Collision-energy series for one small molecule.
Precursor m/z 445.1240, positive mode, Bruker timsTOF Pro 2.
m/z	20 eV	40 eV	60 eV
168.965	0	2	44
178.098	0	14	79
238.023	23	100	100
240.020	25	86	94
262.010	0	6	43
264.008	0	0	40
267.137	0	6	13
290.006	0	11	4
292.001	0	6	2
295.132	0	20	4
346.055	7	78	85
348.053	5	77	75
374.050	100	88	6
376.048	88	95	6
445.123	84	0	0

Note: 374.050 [C17H17BrN3O2+] is the top peak at low CE, replaced by 238.023 [C11H13BrN+] once the energy is high.
- The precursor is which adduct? [M+H]+
- Key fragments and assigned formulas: 374.050 C17H17BrN3O2+; 346.055 C16H17BrN3O+; 295.132 C17H17N3O2+; 290.006 C13H11BrN2O+; 262.010 C12H11BrN2+; 238.023 C11H13BrN+; 178.098 C9H12N3O+; 168.965 C7H6Br+
- Elemental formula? C21H25BrN4O2
- Assigned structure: c1(N2CCOCC2)ccc(NC(=O)C(c2ccc(Br)cc2)N2CCCC2)nc1
- Compound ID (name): 2-(4-bromophenyl)-N-[5-(morpholin-4-yl)pyridin-2-yl]-2-(pyrrolidin-1-yl)acetamide
